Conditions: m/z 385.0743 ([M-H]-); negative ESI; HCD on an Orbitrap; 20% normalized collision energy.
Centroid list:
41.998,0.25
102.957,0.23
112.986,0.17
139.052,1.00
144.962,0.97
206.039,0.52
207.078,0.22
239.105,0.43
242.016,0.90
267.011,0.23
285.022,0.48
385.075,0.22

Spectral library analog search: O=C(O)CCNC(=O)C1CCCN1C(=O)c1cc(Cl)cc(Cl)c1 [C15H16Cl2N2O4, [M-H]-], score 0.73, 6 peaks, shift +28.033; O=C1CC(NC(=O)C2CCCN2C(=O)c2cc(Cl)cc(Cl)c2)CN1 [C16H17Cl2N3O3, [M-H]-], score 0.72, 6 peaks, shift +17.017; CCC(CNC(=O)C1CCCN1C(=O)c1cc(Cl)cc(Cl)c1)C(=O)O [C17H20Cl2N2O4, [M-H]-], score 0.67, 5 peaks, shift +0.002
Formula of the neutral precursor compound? C17H20Cl2N2O4
Q: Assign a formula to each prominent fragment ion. 285.022 C12H11Cl2N2O2-, 242.016 C11H10Cl2NO-, 206.039 C11H9ClNO-, 144.962 C6H3Cl2-, 139.052 C6H7N2O2-
Structure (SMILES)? COC(=O)C(C)CNC(=O)C1CCCN1C(=O)c1cc(Cl)cc(Cl)c1
